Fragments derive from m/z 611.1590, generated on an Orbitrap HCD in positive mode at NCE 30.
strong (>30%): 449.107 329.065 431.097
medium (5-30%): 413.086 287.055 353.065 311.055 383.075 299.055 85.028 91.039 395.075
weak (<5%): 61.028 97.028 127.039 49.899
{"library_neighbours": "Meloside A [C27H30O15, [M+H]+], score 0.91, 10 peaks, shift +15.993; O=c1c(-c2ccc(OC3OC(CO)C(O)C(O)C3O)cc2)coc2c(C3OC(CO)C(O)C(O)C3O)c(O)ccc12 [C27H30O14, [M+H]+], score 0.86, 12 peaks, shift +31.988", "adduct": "[M+H]+", "neutral_mass": "610.1534", "candidate_formulas": "C27H30O16 (-2.7 ppm), C21H29Cl2F5N6O5 (+3.4 ppm), C20H38ClF3O11S2 (+3.5 ppm), C27H33Cl2F4N2O3P (-4.1 ppm), C24H22F4N8O7 (-5.0 ppm); 511 CHNOPSFCl formulas within 5 ppm", "formula": "C27H30O16", "fragments": "449.107 C21H21O11+; 431.097 C21H19O10+; 329.065 C17H13O7+", "class": "Phenylpropanoids and polyketides / Flavonoids", "np_class": "Shikimates and Phenylpropanoids / Flavonoids", "groups": "phenol, alcohol, glycoside, benzene ring", "smiles": "O(C1OC(CO)C(O)C(O)C1O)C1C(c2c(O)cc(O)c3c(=O)cc(-c4ccc(O)c(O)c4)oc23)OC(CO)C(O)C1O", "name": "2''-O-beta-L-galactopyranosylorientin"}
